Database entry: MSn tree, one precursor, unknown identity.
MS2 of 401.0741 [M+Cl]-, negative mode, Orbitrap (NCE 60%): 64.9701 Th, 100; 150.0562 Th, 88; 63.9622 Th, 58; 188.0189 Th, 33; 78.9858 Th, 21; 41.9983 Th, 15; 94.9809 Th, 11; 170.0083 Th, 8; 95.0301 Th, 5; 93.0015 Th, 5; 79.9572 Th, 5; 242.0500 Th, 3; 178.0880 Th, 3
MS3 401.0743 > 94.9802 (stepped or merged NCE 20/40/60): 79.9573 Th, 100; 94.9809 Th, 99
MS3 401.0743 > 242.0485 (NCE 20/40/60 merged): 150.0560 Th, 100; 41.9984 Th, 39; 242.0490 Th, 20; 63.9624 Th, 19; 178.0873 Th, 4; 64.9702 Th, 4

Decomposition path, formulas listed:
C17H19ClFN2O4S- -(C7H7ClFN)-> C10H12NO4S-
{"formula": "C17H19FN2O4S", "smiles": "COc1cccc(C(=O)NCCS(=O)(=O)NCc2ccc(F)cc2)c1"}
